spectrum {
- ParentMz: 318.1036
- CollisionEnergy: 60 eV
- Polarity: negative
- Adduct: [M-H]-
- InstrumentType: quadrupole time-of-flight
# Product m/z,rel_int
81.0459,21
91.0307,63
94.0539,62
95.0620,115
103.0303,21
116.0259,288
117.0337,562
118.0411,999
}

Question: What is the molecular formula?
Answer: C14H17N5O2S
Question: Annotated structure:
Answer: Cc1nn(C(C)C)c(C)c1S(=O)(=O)Nc1ccnc(C#N)c1
